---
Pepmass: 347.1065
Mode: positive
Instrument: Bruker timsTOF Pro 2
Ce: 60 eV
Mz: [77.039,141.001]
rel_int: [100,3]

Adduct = [M+H]+
Formula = C17H18N2O4S
Fragments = 77.039 C6H5+
Smiles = O=C(Nc1ccccc1O)C1CCCN1S(=O)(=O)c1ccccc1
